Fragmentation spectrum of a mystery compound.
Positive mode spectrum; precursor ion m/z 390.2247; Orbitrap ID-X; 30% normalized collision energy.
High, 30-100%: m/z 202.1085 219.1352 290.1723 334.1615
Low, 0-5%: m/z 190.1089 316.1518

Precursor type [M+H]+; M(neutral) = 390.2247 - 1.0073 = 389.2174 Da.
Tolerance 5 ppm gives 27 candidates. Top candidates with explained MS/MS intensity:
C16H29F2N7S +0.3 ppm, 62%
C18H27N7O3 -0.3 ppm, 100%
C18H32F5NS -0.4 ppm, 60%
C20H30F3NO3 -0.9 ppm, 58%
C14H31F3N5O2P +1.7 ppm, 87%
The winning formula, C18H27N7O3, shows a -0.3 ppm deviation and RDBE 9.
Explained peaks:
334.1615 C14H20N7O3+, loss of butene (C4H8)
316.1518 C14H18N7O2+, loss of C4H10O
290.1723 C13H20N7O+, loss of C5H8O2 (Boc group as isobutene + CO2)
219.1352 C10H15N6+, loss of C8H13NO3
202.1085 C10H12N5+, loss of C8H16N2O3
190.1089 C9H12N5+, loss of C9H16N2O3
Annotation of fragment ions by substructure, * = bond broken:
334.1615 *OC(=O)NC(C)C(=O)NCc1nnc2ccc(N3CCCC3)nn12
316.1518 *C(=O)NC(C)C(=O)NCc1nnc2ccc(N3CCCC3)nn12
290.1723 *NC(C)C(=O)NCc1nnc2ccc(N3CCCC3)nn12
219.1352 *NCc1nnc2ccc(N3CCCC3)nn12
With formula C18H27N7O3, the structure that explains the spectrum is CC(NC(=O)OC(C)(C)C)C(=O)NCc1nnc2ccc(N3CCCC3)nn12.
